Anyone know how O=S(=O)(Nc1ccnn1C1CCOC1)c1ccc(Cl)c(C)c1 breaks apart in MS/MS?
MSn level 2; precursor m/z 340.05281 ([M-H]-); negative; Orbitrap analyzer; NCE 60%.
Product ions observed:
125.01620 [100]; 188.97844 [94]; 151.07495 [13]; 82.04071 [13]; 141.01112 [13]; 206.04944 [10]; 152.08293 [6]; 189.02203 [6]
